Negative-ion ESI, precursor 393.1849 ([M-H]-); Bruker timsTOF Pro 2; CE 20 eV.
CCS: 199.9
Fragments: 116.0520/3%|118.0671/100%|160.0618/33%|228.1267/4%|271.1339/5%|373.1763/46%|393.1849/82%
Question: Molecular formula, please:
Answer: C21H23FN6O
Question: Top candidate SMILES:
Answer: O=C(NCCc1ccccc1F)C1CCN(c2cncc(-n3cccn3)n2)CC1
Question: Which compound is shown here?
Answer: N-[2-(2-fluorophenyl)ethyl]-1-[6-(1H-pyrazol-1-yl)pyrazin-2-yl]piperidine-4-carboxamide
